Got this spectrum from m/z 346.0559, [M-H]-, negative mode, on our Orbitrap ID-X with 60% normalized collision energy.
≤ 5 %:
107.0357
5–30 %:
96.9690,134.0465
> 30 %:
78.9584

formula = C10H14N5O7P
class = Nucleosides, nucleotides, and analogues > Purine nucleotides > Purine ribonucleotides
smiles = Nc1ncnc2c1ncn2C1OC(COP(=O)(O)O)C(O)C1O
name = 5'-adenylic acid
